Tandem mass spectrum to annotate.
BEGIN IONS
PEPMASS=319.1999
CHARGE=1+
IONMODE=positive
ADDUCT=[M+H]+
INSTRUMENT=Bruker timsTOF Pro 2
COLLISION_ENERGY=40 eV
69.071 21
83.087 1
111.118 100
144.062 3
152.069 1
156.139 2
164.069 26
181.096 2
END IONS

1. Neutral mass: 318.1919
2. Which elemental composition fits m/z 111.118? C8H15+
3. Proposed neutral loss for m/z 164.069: C9H17NO
4. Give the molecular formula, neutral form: C16H25F3N2O
5. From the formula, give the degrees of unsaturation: 4
6. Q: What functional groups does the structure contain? amide, secondary amine, piperidine, pyrrolidine, trifluoromethyl
7. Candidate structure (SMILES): CC(C)(C(=O)NCC12CNCC1(C(F)(F)F)C2)C1CCCC1
8. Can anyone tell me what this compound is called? rac-2-cyclopentyl-2-methyl-N-{[(1R,5S)-5-(trifluoromethyl)-3-azabicyclo[3.1.0]hexan-1-yl]methyl}propanamide
